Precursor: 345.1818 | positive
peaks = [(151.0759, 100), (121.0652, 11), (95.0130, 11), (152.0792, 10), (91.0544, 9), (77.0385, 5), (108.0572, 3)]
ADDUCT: [M+H]+
FORMULA: C19H24N2O4
PRECURSOR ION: C19H25N2O4+
DIAGNOSTIC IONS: 91.0544 = benzyl/tropylium, 77.0385 = phenyl
GROUPS: amide, methoxy, secondary amine, benzene ring, piperidine, furan
SMILES: COc1cc(CNC2CCN(C(=O)c3ccoc3)CC2)cc(OC)c1
INSTRUMENT: Bruker timsTOF Pro 2
COLLISION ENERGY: 40 eV
CCS: 185.0
